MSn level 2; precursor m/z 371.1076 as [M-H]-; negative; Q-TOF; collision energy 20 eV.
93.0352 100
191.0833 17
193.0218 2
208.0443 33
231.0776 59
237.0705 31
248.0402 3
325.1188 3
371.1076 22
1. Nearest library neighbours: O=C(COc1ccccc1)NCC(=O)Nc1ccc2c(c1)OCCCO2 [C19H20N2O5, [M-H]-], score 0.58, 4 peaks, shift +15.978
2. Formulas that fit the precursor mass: C19H20N2O4S (+1.3 ppm), C22H16F4O (+3.1 ppm), C11H16F4N6O4 (-5.5 ppm), C12H17FN8O3S (+5.5 ppm), C11H17ClN10O3 (-6.7 ppm); 127 CHNOPSFCl formulas within 10 ppm
3. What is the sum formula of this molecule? C19H20N2O4S
4. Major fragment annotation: 231.0776 C12H11N2O3-; 208.0443 C10H10NO2S-; 93.0352 C6H5O-
5. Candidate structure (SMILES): O(CC(=O)N1CSCC1C(=O)Nc1ccc(OC)cc1)c1ccccc1
